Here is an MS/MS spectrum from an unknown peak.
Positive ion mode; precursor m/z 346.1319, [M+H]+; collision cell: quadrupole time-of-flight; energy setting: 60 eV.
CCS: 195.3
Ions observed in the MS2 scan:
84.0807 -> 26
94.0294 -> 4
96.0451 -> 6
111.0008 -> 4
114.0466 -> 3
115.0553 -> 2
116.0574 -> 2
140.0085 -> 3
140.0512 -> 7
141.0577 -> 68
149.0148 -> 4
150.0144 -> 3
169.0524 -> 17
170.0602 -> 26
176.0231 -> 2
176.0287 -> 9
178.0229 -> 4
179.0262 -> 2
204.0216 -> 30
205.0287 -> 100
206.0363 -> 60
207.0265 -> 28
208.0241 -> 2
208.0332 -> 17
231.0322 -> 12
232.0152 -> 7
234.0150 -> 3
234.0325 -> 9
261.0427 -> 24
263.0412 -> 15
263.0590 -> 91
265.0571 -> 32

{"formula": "C18H20ClN3O2", "smiles": "CN(C(=O)c1ccc(Oc2ccncc2)c(Cl)c1)C1CCNCC1"}
